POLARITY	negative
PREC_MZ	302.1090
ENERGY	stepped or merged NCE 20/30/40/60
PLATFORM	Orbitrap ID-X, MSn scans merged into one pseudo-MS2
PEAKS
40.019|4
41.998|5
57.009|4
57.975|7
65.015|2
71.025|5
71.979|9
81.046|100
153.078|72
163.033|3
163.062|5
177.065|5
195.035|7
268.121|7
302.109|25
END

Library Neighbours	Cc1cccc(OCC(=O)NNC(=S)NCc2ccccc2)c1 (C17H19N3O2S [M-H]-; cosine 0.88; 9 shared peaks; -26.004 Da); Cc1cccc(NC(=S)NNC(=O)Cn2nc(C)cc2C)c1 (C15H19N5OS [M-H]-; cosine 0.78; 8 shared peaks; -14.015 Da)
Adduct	[M-H]-
Formula	C14H17N5OS
Precursor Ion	C14H16N5OS-
Fragments	153.078 C6H9N4O-; 81.046 C4H5N2-; 71.979 CN2S-
Name	N-benzyl-2-[(3-methyl-1H-pyrazol-1-yl)acetyl]hydrazinecarbothioamide
Smiles	Cc1ccn(CC(=O)NNC(=S)NCc2ccccc2)n1
